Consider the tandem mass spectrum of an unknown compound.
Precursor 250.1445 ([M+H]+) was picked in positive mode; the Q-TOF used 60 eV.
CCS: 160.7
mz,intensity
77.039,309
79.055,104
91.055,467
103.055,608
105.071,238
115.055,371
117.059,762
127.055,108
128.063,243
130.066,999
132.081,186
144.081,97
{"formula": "C14H19NO3", "name": "2-(2-methyl-6-phenylmorpholin-4-yl)propanoic acid", "smiles": "CC1CN(C(C)C(=O)O)CC(c2ccccc2)O1"}
